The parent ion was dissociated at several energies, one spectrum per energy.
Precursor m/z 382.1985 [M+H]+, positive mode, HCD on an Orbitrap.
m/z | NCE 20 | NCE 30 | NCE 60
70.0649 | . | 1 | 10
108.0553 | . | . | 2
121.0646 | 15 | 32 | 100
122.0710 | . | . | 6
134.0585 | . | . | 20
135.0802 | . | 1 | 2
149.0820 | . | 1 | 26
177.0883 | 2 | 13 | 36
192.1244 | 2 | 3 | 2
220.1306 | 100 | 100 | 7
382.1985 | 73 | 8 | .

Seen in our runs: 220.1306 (C9H14N7+) tops the low-energy scan, 121.0646 (C8H9O+) tops the high-energy scan.
Formula	C19H23N7O2
Smiles	COc1ccc(CCC(=O)N2CCN(c3ncnc4c3nnn4C)CC2)cc1
